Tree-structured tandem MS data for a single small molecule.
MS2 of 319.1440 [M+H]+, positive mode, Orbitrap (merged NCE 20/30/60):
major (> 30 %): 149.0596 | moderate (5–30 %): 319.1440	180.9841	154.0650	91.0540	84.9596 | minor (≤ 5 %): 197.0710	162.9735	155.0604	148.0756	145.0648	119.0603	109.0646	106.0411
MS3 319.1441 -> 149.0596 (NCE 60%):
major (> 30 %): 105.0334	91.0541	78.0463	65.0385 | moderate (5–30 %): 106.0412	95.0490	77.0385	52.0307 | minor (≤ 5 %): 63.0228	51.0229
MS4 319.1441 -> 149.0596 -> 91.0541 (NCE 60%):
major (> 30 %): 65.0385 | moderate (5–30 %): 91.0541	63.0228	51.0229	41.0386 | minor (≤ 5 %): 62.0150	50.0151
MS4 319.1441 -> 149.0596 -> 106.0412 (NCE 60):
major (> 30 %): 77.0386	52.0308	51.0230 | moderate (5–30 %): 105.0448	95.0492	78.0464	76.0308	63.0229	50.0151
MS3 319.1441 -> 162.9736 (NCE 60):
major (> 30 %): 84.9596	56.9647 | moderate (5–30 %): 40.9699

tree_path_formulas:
C20H19N2O2+ -(C11H10N2)-> C9H9O2+ -(C2H2O2)-> C7H7+
C20H19N2O2+ -(C11H10N2)-> C9H9O2+ -(C2H3O)-> C7H6O+
Formula: C20H18N2O2
Smiles: N(=Cc1cccc2ccccc12)NC(=O)c1ccc(C)cc1OC
